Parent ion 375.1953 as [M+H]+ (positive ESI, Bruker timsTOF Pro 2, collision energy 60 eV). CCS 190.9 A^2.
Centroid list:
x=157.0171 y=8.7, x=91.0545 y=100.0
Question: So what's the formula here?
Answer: C20H27ClN4O
Question: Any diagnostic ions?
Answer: 91.0545 = benzyl/tropylium
Question: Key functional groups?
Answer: amide; tertiary amine; benzene ring; piperidine; pyrazole; aryl chloride
Question: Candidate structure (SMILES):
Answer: Cn1nc(C(=O)NC2CCN(Cc3ccccc3)CC2(C)C)c(Cl)c1C
